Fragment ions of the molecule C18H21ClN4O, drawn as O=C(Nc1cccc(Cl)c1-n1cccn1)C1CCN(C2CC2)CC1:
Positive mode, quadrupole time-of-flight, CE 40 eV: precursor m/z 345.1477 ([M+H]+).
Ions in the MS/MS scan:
- tall (over 30%): 124.1126 [C8H14N+],152.1073 [C9H14NO+]
- medium (5 to 30%): 80.0498 [C5H6N+],82.0655 [C5H8N+],96.0812 [C6H10N+],134.0967 [C9H12N+],194.0482 [C9H9ClN3+]
- short (up to 5%): 84.0812 [C5H10N+],94.0654 [C6H8N+],118.0659 [C8H8N+],119.0732 [C8H9N+],122.0964 [C8H12N+]
